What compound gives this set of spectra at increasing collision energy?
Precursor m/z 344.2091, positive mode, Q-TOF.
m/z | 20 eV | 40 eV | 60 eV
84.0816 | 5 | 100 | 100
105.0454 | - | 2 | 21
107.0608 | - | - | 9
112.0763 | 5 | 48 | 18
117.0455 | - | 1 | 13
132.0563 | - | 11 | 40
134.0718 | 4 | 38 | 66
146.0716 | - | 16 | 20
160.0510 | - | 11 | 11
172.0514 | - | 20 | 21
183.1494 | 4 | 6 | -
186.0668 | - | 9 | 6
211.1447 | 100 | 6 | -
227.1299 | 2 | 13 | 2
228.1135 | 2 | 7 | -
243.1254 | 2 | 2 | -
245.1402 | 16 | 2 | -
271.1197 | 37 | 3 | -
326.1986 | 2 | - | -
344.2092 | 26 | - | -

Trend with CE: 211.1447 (C11H19N2O2+) dominant early, 84.0816 (C5H10N+) dominant late.
Which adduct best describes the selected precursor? [M+H]+
Fragment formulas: 271.1197 C14H15N4O2+; 245.1402 C13H17N4O+; 227.1299 C13H15N4+; 211.1447 C11H19N2O2+; 172.0514 C9H6N3O+; 160.0510 C8H6N3O+; 146.0716 C8H8N3+; 134.0718 C7H8N3+
Formula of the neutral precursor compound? C18H25N5O2
What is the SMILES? CC(C)CNC(=O)N1CCCC(C(=O)Nc2ccc3c[nH]nc3c2)C1
